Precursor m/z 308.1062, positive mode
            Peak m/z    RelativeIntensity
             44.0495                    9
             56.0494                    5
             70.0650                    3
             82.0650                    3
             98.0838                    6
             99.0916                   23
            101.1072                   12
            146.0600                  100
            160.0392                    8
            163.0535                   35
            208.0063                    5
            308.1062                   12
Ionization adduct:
[M+H]+
What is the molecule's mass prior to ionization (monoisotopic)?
307.0991
Candidate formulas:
C14H17N3O3S (-0.5 ppm), C12H11F2N7O (-1.3 ppm), C15H10FN7 (+2.4 ppm), C22H13NO (-2.6 ppm), C11H15F2N3O5 (+3.1 ppm); 25 CHNOPSFCl formulas within 5 ppm
Which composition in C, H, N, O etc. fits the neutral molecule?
C14H17N3O3S
Fragment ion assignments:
163.0535 C5H11N2O2S+, 146.0600 C9H8NO+, 101.1072 C5H13N2+, 99.0916 C5H11N2+, 44.0495 C2H6N+
Product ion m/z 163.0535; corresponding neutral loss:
C9H7NO
Name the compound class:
Isoquinolines and derivatives / Isoquinolones and derivatives
Report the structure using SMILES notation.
O=c1[nH]ccc2c(S(=O)(=O)N3CCCNCC3)cccc12
Identify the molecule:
Hydroxyfasudil
Instrument:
Orbitrap ID-X
Collision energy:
NCE 30%
